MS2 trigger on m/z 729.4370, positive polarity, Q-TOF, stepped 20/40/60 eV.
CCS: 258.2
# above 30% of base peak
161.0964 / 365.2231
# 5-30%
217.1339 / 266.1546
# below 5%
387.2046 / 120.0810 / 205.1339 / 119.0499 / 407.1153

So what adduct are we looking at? [2M+H]+. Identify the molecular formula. C23H28N2O2. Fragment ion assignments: 365.2231 C23H29N2O2+, 266.1546 C18H20NO+, 217.1339 C13H17N2O+, 161.0964 C11H13O+. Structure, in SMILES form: CC1(C)Cc2cccc(CNc3cccc(CN4CCCCC4=O)c3)c2O1.
